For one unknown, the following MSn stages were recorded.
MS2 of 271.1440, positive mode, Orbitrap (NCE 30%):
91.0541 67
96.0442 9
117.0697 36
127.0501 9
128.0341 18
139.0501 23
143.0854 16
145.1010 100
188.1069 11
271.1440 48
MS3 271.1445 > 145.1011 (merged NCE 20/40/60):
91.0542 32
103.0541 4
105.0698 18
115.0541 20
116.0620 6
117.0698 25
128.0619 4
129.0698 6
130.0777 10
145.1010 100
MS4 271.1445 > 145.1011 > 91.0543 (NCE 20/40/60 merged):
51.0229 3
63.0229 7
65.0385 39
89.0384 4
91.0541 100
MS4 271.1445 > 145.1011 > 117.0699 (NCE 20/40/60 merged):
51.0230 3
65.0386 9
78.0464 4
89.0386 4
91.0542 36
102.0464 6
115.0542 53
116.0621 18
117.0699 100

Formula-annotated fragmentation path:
C16H19N2O2+ -(C5H6N2O2)-> C11H13+ -(C4H6)-> C7H7+
C16H19N2O2+ -(C5H6N2O2)-> C11H13+ -(C2H4)-> C9H9+
{"adduct": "[M+H]+", "formula": "C16H18N2O2", "smiles": "Cc1cc(C(=O)N2CCC(Cc3ccccc3)C2)no1"}
